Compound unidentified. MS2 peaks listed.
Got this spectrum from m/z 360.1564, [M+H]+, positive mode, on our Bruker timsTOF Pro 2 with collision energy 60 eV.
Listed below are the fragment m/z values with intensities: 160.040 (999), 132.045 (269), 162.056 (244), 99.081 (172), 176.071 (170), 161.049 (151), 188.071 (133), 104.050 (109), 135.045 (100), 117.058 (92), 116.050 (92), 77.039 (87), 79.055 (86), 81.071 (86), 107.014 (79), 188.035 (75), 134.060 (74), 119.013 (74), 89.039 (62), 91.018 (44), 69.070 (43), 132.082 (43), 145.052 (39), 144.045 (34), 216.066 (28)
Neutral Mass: 359.1481
Precursor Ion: C18H22N3O5+
Fragments: 135.045 C8H7O2+; 99.081 C6H11O+; 81.071 C6H9+; 79.055 C6H7+; 77.039 C6H5+
Diagnostic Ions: 77.039 = phenyl
Formula: C18H21N3O5
Rdbe: 10
Groups: ester; benzene ring
Name: (oxan-4-yl)methyl 1-(2,3-dihydro-1,4-benzodioxin-6-yl)-5-methyl-1H-1,2,3-triazole-4-carboxylate
Smiles: Cc1c(C(=O)OCC2CCOCC2)nnn1-c1ccc2c(c1)OCCO2
